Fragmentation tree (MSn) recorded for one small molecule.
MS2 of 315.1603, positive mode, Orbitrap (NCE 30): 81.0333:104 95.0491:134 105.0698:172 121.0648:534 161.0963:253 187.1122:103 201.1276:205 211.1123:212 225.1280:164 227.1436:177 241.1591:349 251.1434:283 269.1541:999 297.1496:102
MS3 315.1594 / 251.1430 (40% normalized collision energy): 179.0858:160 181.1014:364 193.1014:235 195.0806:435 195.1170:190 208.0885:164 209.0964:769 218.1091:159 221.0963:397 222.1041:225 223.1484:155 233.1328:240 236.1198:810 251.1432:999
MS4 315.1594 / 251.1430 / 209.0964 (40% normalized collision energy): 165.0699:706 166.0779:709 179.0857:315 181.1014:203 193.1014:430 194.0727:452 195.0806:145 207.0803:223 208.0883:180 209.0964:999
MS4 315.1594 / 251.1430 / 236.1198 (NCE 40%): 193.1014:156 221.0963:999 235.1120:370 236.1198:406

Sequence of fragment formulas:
C19H23O4+, minus CH4O3 gives C18H19O+, minus C3H6 gives C15H13O+
C19H23O4+, minus CH4O3 gives C18H19O+, minus CH3 gives C17H16O+
Which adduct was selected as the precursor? [M+H]+. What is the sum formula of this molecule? C19H22O4. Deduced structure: CC1=CC(=O)CC2C1CCC(C)C21COC(c2ccoc2)C1=O. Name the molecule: cis-Dehydrocrotonin.
